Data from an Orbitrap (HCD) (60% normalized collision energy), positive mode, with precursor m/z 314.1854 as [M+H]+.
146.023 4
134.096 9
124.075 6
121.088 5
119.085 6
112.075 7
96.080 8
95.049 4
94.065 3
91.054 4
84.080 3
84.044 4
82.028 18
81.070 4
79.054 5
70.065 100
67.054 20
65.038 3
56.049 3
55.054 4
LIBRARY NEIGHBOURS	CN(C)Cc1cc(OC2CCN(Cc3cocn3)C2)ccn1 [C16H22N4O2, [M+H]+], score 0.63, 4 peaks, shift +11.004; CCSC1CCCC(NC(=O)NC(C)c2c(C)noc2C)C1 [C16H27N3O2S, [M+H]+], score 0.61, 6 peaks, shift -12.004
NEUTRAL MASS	313.1790
CANDIDATE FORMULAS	C18H23N3O2 (-2.9 ppm), C11H28FN5S2 (+3.5 ppm), C12H28ClN3O4 (+4.1 ppm), C11H28N3O5P (+4.7 ppm), C16H22F3N3 (+4.9 ppm); 13 CHNOPSFCl formulas within 5 ppm
FORMULA	C18H23N3O2
DIAGNOSTIC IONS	70.065 = pyrrolinium (proline/pyrrolidine immonium)
RDBE	9
GROUPS	urea; benzene ring; pyrrolidine
SMILES	Cc1cc(C)c(NC(=O)N2CCCC2c2cc(C)no2)c(C)c1
